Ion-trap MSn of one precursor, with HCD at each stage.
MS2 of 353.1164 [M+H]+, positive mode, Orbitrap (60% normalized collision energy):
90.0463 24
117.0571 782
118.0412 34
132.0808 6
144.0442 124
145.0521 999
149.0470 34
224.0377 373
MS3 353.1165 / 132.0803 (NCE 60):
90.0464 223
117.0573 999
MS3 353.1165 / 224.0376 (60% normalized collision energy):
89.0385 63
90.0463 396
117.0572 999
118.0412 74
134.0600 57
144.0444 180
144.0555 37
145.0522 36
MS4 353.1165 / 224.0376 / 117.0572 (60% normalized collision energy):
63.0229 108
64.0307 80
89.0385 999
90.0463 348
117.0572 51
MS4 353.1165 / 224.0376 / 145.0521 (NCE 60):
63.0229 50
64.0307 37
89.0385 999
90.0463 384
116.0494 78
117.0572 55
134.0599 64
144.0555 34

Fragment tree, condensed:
C16H21N2O5S+, minus C7H11NO5S gives C9H10N+
C16H21N2O5S+, minus C6H11NO2 gives C10H10NO3S+, minus C2H3O3S gives C8H7N+
C16H21N2O5S+, minus C6H11NO2 gives C10H10NO3S+, minus CH3O2S gives C9H7NO+
FORMULA	C16H20N2O5S
SMILES	CS(=O)(=O)N1CCc2cc(C(=O)N3CCCC(C(=O)O)C3)ccc21
